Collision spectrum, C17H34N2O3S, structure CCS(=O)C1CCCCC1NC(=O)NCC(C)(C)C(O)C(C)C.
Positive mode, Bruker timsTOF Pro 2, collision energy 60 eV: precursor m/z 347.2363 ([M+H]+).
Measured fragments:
69.070:53 77.038:68 79.054:315 80.049:55 81.070:999 98.097:548 124.076:35
CCS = 185.4
